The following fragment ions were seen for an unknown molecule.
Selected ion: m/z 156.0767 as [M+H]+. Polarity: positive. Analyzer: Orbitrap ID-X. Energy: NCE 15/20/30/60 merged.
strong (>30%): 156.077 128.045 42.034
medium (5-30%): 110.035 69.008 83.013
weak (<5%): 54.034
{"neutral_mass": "155.0695", "precursor_ion": "C6H10N3O2+", "formula": "C6H9N3O2", "groups": "carboxylic acid", "smiles": "CCn1nnc(C)c1C(=O)O"}
